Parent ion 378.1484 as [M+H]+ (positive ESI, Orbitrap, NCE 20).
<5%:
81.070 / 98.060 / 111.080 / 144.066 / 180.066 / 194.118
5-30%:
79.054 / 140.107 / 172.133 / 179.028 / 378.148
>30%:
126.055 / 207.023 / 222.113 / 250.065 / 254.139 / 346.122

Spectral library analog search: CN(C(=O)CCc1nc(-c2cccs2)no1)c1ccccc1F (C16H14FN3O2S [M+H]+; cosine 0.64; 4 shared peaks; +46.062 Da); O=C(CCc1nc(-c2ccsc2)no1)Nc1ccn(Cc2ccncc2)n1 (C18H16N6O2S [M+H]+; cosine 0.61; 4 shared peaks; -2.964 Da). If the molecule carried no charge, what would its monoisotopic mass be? 377.1409. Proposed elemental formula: C18H23N3O4S. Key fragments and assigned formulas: 346.122 C17H20N3O3S+, 250.065 C11H12N3O2S+, 207.023 C9H7N2O2S+, 179.028 C8H7N2OS+, 126.055 C6H8NO2+. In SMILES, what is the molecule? O(C)C1CCC2OCCN(C(=O)CCc3nc(-c4cccs4)no3)C2C1.
